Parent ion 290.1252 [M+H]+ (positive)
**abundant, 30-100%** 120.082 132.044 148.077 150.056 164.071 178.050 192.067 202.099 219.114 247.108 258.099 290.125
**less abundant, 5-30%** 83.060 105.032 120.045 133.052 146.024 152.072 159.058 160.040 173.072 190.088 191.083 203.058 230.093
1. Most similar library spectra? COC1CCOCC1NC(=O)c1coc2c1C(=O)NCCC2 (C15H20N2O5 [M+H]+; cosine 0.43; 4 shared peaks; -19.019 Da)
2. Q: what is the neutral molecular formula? C13H15N5O3
3. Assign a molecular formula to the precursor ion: C13H16N5O3+
4. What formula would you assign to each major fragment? 258.099 C12H12N5O2+, 178.050 C9H8NO3+, 164.071 C9H10NO2+, 148.077 C9H10NO+, 120.082 C8H10N+
5. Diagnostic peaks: 105.032 = benzoyl
6. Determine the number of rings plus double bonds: 9
7. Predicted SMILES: CCc1nnnn1CC(=O)Nc1ccc(C(=O)OC)cc1
8. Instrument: Bruker timsTOF Pro 2
9. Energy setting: 20 eV
10. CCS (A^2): 174.3
